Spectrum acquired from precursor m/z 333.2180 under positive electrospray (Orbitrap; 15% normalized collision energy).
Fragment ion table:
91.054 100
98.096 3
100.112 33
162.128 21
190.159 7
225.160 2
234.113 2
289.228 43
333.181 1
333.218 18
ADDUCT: [M+H]+
FORMULA: C19H28N2O3
SMILES: CC(C)C(NC(=O)OCc1ccccc1)C(=O)NC1CCCCC1
